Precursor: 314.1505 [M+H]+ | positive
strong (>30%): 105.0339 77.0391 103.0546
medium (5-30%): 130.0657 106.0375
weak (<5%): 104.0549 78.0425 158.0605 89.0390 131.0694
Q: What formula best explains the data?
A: C17H19N3O3
Q: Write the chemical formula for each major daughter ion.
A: 130.0657 C9H8N+, 77.0391 C6H5+
Q: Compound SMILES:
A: C1C(C(N)=O)C(C)CN1C(=O)c1nc(C)oc1-c1ccccc1
Q: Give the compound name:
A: (3S,4S)-4-methyl-1-(2-methyl-5-phenyl-1,3-oxazole-4-carbonyl)pyrrolidine-3-carboxamide
Q: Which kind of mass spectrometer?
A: Bruker timsTOF Pro 2
Q: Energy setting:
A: 60 eV
Q: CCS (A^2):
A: 174.1
